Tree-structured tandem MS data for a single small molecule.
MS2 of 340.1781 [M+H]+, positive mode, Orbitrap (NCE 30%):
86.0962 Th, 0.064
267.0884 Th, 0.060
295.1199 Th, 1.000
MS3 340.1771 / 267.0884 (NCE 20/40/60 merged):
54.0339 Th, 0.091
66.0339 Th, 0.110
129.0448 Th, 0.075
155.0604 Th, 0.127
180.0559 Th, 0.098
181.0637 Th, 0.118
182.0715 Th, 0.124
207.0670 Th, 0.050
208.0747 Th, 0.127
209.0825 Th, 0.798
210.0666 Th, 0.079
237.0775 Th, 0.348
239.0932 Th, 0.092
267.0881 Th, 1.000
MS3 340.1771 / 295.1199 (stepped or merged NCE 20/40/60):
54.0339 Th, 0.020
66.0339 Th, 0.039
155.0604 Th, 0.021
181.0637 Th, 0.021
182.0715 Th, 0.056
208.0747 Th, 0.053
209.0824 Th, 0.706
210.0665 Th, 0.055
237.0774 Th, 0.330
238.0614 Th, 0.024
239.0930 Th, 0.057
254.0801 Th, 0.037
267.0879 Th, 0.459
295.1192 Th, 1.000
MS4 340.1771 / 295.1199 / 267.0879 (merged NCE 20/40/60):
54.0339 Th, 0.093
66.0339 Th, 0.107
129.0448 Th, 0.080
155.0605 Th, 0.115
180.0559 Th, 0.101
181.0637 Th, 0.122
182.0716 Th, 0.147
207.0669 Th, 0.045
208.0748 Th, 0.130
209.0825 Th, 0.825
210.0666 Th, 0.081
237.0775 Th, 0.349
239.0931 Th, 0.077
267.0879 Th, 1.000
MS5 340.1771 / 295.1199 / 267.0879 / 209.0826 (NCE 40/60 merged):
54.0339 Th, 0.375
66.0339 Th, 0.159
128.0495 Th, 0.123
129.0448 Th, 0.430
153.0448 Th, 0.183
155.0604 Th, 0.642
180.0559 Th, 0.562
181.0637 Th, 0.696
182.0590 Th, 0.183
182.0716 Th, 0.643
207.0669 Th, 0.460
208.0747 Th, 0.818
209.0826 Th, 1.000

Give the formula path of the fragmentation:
C18H22N5O2+, minus C4H11N gives C14H11N4O2+
C18H22N5O2+, minus C2H7N gives C16H15N4O2+, minus C2H4 gives C14H11N4O2+, minus C2H2O2 gives C12H9N4+
1. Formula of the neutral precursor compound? C18H21N5O2
2. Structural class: Pyrazolo1,5-apyrimidines
3. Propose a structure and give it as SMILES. c1c(-c2cnn3ccc(NCCCN(C)C)nc23)ccc2c1OCO2
4. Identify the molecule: RET-IN-3
